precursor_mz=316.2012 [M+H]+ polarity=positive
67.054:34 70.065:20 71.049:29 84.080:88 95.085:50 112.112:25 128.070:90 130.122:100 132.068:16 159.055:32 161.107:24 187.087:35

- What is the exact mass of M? 315.1947
- Candidate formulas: C8H23F2N9O2 (-1.1 ppm), C13H25F4N3O (+1.7 ppm), C18H25N3O2 (-2.4 ppm), C10H27ClFN7O (-3.3 ppm); 9 CHNOPSFCl formulas within 5 ppm
- Molecular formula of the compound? C18H25N3O2
- Determine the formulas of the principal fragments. 187.087 C11H11N2O+; 130.122 C7H16NO+; 128.070 C6H10NO2+; 95.085 C7H11+; 84.080 C5H10N+
- Characteristic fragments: 84.080 = tetrahydropyridinium (piperidine type)
- Report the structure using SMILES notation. CCn1cc(NC(=O)N2CCCCC2CCO)c2ccccc21
- Which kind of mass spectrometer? Orbitrap ID-X
- Which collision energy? NCE 60%
